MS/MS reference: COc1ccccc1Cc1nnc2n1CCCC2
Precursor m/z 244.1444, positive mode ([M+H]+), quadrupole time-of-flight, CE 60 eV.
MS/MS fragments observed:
> 30 %	91.0550,210.1037,212.1190
5–30 %	77.0394,104.0505,107.0497,117.0580,118.0441,131.0501,134.0709,144.0697,170.0720,200.0833,200.1191,228.1137
